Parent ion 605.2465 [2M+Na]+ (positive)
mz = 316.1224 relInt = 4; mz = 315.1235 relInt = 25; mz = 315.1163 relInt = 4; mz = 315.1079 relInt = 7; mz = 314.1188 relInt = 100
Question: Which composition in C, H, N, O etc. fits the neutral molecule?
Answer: C16H21NO2S
Question: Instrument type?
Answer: Bruker timsTOF Pro 2
Question: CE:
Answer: 20 eV
Question: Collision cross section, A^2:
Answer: 232.8
